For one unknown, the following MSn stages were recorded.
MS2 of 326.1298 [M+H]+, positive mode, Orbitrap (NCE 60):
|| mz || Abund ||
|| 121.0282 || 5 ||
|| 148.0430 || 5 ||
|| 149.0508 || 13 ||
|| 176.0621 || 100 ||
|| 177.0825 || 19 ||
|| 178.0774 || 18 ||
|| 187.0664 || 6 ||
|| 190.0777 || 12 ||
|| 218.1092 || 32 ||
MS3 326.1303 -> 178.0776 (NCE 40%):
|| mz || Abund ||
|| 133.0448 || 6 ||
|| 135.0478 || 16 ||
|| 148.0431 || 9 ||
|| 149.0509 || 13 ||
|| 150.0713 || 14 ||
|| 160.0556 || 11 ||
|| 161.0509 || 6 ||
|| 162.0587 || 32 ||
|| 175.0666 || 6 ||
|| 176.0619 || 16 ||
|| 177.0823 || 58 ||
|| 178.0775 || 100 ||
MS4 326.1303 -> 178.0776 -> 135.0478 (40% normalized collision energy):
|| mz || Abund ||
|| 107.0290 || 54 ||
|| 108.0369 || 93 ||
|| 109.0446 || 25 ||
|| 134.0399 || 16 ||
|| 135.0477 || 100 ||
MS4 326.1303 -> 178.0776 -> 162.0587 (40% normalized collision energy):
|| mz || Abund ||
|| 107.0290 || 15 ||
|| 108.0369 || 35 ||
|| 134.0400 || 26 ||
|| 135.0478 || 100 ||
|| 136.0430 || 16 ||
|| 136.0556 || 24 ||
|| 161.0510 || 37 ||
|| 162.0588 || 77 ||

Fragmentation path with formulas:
C18H17FN3O2+ -(C9H8O2)-> C9H9FN3+ -(CH3N2)-> C8H6FN+
C18H17FN3O2+ -(C9H8O2)-> C9H9FN3+ -(H2N)-> C9H7FN2+
What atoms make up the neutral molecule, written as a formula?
C18H16FN3O2
SMILES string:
CN(CC1COc2ccccc2O1)c1ncnc2ccc(F)cc12
